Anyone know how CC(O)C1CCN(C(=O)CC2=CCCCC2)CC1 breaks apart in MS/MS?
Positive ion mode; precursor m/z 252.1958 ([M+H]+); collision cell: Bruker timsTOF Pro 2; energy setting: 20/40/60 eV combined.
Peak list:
peak_list:
  - [79.0545, 5, "C6H7+"]
  - [81.0702, 5, "C6H9+"]
  - [95.0863, 14, "C7H11+"]
  - [112.1130, 34, "C7H14N+"]
  - [123.0812, 15, "C8H11O+"]
  - [130.1235, 34, "C7H16NO+"]
  - [156.1029, 36, "C8H14NO2+"]
  - [252.1965, 100, "C15H26NO2+"]
